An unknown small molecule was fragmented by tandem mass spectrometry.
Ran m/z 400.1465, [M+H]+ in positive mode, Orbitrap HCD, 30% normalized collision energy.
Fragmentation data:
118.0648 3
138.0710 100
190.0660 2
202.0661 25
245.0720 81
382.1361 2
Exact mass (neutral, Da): 399.1394. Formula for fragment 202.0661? C12H9FNO+. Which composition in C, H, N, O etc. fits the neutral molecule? C21H19F2N3O3. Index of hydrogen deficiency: 13. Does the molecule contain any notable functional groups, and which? alcohol, urea, benzene ring, pyridine, aryl fluoride. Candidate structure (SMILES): O=C(NCc1ccc(Oc2cccnc2)c(F)c1)NCC(O)c1ccc(F)cc1.
